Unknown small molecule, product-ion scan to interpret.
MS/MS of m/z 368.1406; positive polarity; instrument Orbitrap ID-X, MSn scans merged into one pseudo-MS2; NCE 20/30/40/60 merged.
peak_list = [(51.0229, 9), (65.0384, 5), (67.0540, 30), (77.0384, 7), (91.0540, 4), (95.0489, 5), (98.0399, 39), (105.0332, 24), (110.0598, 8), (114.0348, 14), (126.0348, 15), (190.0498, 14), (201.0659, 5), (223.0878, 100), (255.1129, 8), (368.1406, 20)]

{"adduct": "[M+H]+", "formula": "C20H18FN3O3", "groups": "amide; benzene ring; pyridine; pyrrolidine; aryl fluoride", "smiles": "O=C(c1cc(-c2ccccc2)on1)N1CCC(COc2ccc(F)cn2)C1"}
